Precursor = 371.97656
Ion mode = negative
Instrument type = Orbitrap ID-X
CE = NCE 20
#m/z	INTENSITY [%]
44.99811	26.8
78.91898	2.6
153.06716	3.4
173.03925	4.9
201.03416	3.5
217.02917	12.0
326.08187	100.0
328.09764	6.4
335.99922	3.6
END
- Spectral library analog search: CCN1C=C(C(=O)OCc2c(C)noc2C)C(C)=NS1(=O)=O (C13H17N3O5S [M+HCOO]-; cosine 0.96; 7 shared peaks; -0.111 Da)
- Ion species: [M+Cl]-
- What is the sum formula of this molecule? C13H12BrN3O3
- Major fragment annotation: 335.99922 C13H11BrN3O3-; 153.06716 C7H9N2O2-
- Output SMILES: O=C(NCCNC(=O)c1ccc(Br)o1)c1cccnc1
- What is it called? N-(2-{[(5-bromofuran-2-yl)carbonyl]amino}ethyl)pyridine-3-carboxamide
